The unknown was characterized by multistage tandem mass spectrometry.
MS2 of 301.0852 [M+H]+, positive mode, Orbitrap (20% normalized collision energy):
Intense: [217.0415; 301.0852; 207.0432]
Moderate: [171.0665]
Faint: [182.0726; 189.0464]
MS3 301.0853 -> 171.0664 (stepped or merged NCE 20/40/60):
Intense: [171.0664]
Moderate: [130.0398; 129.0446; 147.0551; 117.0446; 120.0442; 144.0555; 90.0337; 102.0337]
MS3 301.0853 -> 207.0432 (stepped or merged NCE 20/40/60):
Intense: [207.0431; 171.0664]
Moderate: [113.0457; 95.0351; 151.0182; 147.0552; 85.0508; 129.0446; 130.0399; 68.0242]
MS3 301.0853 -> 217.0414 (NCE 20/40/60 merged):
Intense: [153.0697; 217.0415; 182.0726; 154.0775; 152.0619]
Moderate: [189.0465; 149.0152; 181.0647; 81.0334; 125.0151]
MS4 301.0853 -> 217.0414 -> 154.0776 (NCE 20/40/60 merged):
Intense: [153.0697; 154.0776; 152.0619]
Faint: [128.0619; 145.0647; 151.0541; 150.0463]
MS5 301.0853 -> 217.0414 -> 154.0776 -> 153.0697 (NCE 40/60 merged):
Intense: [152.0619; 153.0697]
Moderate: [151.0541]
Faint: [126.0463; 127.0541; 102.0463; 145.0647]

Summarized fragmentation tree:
C15H14ClN4O+ -(C6H7ClO)-> C9H7N4+
C15H14ClN4O+ -(C6H6O)-> C9H8ClN4+
C15H14ClN4O+ -(C2H4N4)-> C13H10ClO+ -(CClO)-> C12H10+ -(H)-> C12H9+
{"formula": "C15H13ClN4O", "smiles": "Clc1ccccc1C1CC(c2ccco2)n2ncnc2N1", "name": "5-(2-chlorophenyl)-7-(2-furyl)-4,5,6,7-tetrahydro[1,2,4]triazolo[1,5-a]pyrimidine"}
